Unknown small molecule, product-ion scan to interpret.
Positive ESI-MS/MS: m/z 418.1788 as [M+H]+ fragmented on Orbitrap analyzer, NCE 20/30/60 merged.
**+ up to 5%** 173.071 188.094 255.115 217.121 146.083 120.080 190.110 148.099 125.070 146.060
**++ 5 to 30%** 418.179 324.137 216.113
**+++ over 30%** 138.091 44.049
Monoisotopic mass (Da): 417.1722. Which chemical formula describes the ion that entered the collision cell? C21H28N3O4S+. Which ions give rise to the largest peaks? 324.137 C15H22N3O3S+, 216.113 C12H14N3O+, 138.091 C8H12NO+, 44.049 C2H6N+. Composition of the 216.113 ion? C12H14N3O+. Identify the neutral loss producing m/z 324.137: C6H6O. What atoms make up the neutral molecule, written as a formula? C21H27N3O4S. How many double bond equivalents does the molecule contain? 10. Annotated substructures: sulfonamide, urea, benzene ring. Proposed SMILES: CCCS(=O)(=O)N1CCc2ccc(NC(=O)NCCOc3ccccc3)cc2C1.
